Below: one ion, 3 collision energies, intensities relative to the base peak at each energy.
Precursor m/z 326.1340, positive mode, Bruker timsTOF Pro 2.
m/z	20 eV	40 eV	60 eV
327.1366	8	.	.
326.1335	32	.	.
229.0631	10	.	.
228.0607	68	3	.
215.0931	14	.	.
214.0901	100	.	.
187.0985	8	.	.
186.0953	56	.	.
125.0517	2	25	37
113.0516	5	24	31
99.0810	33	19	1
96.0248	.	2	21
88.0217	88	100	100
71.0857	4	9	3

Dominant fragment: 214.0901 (C10H16NO2S+) at low energy, 88.0217 (C3H6NS+) at high energy.
adduct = [M+H]+
fragments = 228.0607 C9H11FN3OS+, 214.0901 C10H16NO2S+, 186.0953 C9H16NOS+, 125.0517 C6H6FN2+, 113.0516 C5H6FN2+, 99.0810 C6H11O+, 96.0248 C5H3FN+, 88.0217 C3H6NS+
formula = C15H20FN3O2S
smiles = c1(NC(=O)C2CSCN2C(=O)CC(C)(C)C)ccc(F)cn1
name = 3-(3,3-dimethylbutanoyl)-N-(5-fluoropyridin-2-yl)-1,3-thiazolidine-4-carboxamide
